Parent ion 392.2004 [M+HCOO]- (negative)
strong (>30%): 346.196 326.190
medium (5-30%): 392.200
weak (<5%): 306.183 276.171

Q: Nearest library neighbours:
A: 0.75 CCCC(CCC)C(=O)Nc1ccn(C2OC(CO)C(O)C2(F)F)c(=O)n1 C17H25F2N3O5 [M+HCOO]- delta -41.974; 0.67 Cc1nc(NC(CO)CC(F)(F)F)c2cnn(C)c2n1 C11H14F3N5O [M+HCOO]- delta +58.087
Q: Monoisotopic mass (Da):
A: 347.2020
Q: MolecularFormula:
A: C16H27F2N3O3
Q: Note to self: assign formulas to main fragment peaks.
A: 346.196 C16H26F2N3O3-
Q: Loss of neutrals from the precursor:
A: CH2O2 (formic acid from the adduct) to 346.196
Q: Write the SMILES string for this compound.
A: O=C(CN1CC(F)(F)CC1CO)NCCCN1CCCCCC1=O
Q: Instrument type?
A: Bruker timsTOF Pro 2
Q: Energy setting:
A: 20 eV
Q: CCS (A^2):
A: 188.8
